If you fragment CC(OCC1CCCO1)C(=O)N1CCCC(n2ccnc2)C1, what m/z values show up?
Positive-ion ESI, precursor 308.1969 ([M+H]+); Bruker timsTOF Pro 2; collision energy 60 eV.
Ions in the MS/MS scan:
<peaks>
    65.0387;2 = C5H5+
    67.0543;17 = C5H7+
    84.0809;100 = C5H10N+
    85.0647;23 = C5H9O+
    110.0963;3 = C7H12N+
</peaks>
